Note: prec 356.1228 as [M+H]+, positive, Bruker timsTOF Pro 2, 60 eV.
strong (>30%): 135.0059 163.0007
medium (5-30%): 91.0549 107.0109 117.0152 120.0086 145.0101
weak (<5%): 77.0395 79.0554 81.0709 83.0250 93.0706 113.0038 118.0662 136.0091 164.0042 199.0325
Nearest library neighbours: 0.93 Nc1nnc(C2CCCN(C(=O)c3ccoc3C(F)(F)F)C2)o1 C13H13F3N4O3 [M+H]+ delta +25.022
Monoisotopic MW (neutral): 355.1144
Top-ranked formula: C16H16F3N3O3
Precursor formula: C16H17F3N3O3+
Label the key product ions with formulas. 163.0007 C6H2F3O2+, 145.0101 C6H3F2O2+, 135.0059 C5H2F3O+, 117.0152 C5H3F2O+, 107.0109 C4H2F3+
SMILES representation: Cc1noc(C23CCCC2CN(C(=O)c2ccoc2C(F)(F)F)C3)n1
